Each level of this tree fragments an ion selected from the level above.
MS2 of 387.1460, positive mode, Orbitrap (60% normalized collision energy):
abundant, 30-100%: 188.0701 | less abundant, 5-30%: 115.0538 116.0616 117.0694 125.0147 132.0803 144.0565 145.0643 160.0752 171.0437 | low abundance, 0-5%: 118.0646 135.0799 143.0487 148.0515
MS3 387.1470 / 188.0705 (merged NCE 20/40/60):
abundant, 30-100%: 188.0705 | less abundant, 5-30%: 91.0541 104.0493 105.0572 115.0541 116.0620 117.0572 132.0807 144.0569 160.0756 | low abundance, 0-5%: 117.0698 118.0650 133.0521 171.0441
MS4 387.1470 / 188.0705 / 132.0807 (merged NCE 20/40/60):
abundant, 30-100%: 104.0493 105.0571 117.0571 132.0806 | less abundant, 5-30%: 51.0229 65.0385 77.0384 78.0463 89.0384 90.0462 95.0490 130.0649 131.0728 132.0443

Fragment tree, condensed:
C21H24ClN2O3+, minus C10H14ClNO gives C11H10NO2+, minus C2O2 gives C9H10N+
How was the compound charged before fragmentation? [M+H]+
Which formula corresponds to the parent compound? C21H23ClN2O3
What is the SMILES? C(CCO)N(Cc1cccc(Cl)c1)C(=O)c1ccc2c(c1)CCCC(=O)N2
